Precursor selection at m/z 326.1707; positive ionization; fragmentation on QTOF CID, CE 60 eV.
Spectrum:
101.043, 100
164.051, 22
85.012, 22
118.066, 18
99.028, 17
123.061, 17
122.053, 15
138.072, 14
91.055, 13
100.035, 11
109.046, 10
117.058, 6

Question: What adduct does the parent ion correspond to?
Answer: [M+H]+
Question: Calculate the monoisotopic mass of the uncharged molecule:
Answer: 325.1624
Question: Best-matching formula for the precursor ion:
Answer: C16H25FN3OS+
Question: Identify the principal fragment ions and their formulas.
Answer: 164.051 C9H7FNO+; 138.072 C8H9FN+; 123.061 C8H8F+; 122.053 C8H7F+; 109.046 C7H6F+; 101.043 C5H9S+
Question: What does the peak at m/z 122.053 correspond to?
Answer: C8H7F+
Question: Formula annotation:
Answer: C16H24FN3OS
Question: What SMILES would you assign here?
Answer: CN(C)Cc1cc(CNC(=O)NC2CCCSC2)ccc1F
